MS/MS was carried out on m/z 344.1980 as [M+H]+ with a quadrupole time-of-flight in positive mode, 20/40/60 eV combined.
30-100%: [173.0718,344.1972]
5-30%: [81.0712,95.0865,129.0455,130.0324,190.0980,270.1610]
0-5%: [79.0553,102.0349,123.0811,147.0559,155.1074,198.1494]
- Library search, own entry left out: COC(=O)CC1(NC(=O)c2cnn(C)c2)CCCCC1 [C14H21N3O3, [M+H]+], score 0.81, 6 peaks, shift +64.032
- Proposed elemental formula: C19H25N3O3
- Assign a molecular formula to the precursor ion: C19H26N3O3+
- Key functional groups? ester; methoxy; secondary amine; benzene ring; pyrimidine
- Output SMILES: COC(=O)CC1(NCCn2cnc3ccccc3c2=O)CCCCC1
